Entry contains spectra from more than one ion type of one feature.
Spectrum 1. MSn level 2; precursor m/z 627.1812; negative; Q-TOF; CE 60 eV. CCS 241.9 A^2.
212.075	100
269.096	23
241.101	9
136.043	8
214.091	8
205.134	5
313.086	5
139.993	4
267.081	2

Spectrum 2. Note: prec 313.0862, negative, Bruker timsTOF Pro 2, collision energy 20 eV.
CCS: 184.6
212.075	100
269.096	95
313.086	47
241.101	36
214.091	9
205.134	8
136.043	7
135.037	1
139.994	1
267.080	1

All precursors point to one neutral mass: 314.0942 from 627.1812 as [2M-H]-, 314.0935 from 313.0862 as [M-H]-.
1. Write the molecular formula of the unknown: C13H18N2O5S
2. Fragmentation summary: from the [2M-H]- precursor, 269.096 C12H17N2O3S-; 241.101 C11H17N2O2S-; 214.091 C10H16NO2S-; 212.075 C10H14NO2S-; 136.043 C4H10NO2S-
3. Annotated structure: CC(C)(C)NS(=O)(=O)c1ccc(C(=O)NCC(=O)O)cc1
